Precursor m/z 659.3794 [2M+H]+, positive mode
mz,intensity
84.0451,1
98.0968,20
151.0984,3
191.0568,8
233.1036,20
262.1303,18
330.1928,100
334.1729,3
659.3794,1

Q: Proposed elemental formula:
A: C17H23N5O2
Q: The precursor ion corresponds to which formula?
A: C34H47N10O4+
Q: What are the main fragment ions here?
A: 330.1928 C17H24N5O2+; 262.1303 C12H16N5O2+; 233.1036 C11H13N4O2+; 191.0568 C8H7N4O2+; 98.0968 C6H12N+
Q: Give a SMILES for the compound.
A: CC(C)n1cc(C#N)c(NC(=O)C2CC(=O)N(C3CCCC3)C2)n1
Q: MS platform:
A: Bruker timsTOF Pro 2
Q: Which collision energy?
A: stepped 20/40/60 eV
Q: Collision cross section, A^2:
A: 262.7
